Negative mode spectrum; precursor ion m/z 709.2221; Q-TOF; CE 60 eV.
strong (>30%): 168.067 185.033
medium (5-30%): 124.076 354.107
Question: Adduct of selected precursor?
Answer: [2M-H]-
Question: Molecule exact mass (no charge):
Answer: 355.1144
Question: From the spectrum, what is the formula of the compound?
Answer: C16H16F3N3O3
Question: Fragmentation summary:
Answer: 354.107 C16H15F3N3O3-, 185.033 C8H4F3N2-, 168.067 C8H10NO3-, 124.076 C7H10NO-
Question: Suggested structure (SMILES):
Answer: O=C(NC1CCC(C(=O)O)CC1)c1c(C(F)(F)F)nc2ccccn12
